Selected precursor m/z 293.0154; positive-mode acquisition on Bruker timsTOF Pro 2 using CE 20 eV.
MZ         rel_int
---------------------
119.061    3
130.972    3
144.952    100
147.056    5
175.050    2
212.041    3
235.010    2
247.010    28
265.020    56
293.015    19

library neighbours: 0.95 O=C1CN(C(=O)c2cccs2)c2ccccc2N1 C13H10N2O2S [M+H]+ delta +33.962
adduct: [M+H]+
neutral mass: 292.0073
candidate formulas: C7H4F3N6O2P (-1.4 ppm), C13H9ClN2O2S (+2.7 ppm), C11H5F5N2S (-4.2 ppm), C7H10F2O8S (+5.7 ppm); 68 CHNOPSFCl formulas within 10 ppm
formula: C13H9ClN2O2S
smiles: s1ccc(Cl)c1C(=O)N1CC(=O)Nc2ccccc21
